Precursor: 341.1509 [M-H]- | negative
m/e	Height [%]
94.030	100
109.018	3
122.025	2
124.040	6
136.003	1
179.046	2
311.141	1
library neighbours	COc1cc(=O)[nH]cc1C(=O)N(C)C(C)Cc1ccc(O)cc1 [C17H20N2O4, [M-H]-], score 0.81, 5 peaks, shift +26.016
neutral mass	342.1580
formula	C19H22N2O4
fragments	124.040 C6H6NO2-; 109.018 C5H3NO2-; 94.030 C5H4NO-
smiles	COc1cc(=O)[nH]cc1C(=O)N1CCCC(CO)(c2ccccc2)C1
instrument	Bruker timsTOF Pro 2
collision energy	40 eV
ccs	188.0
